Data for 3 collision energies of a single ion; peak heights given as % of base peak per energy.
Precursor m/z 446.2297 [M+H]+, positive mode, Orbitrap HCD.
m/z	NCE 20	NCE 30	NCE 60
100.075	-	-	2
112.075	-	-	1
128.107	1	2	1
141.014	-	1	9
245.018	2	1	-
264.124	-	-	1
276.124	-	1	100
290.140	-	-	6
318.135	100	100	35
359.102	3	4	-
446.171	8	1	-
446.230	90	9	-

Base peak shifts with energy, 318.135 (C18H16N5O+) first, then 276.124 (C16H14N5+) at the top of the ramp.
Major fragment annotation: 318.135 C18H16N5O+, 276.124 C16H14N5+. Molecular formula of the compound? C24H27N7O2. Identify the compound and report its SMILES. Cc1ccc(C)c(-c2cc3c4nnc(CCC(=O)N5CCC(C(N)=O)CC5)n4ccn3n2)c1.
